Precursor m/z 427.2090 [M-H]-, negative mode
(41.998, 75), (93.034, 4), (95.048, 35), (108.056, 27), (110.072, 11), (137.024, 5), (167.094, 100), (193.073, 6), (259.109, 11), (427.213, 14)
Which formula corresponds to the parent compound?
C21H28N6O4
Q: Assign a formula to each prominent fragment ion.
167.094 C7H11N4O-; 110.072 C5H8N3-; 108.056 C5H6N3-; 95.048 C4H5N3-; 41.998 CNO-
SMILES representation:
c1(NC(=O)NC(C)c2ccc(OCC(=O)NC3CC3)cc2)cc(C)n(CC(=O)NC)n1
MS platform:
Orbitrap ID-X
CE:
merged NCE 15/20/60
